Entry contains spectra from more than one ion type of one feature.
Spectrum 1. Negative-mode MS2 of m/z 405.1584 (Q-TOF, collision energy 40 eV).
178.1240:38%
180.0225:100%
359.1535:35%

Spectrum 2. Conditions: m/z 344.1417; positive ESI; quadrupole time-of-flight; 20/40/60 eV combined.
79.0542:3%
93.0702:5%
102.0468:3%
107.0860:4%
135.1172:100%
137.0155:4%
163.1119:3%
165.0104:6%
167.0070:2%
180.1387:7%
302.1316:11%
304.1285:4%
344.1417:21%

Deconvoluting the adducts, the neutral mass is 360.1602 from 405.1584 as [M+HCOO]-, 360.1610 from 344.1417 as [M+H-NH3]+.
{"formula": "C20H25ClN2O2", "fragments": "from the [M+HCOO]- precursor, 359.1535 C20H24ClN2O2-; 180.0225 C9H7ClNO-; 178.1240 C11H16NO-", "smiles": "NC(=O)CC(NC(=O)C12CC3CC(CC(C3)C1)C2)c1cccc(Cl)c1"}
